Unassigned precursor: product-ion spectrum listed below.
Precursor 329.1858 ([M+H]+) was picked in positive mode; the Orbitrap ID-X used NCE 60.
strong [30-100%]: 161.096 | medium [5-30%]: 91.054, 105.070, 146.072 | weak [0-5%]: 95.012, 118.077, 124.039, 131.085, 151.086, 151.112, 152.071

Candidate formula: C19H24N2O3
Substructures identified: amide; benzene ring; furan
What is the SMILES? C(CCNC(=O)c1ccco1)NC(=O)c1ccc(C(C)(C)C)cc1
Structure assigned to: N-{3-[(4-tert-butylbenzoyl)amino]propyl}-2-furamide
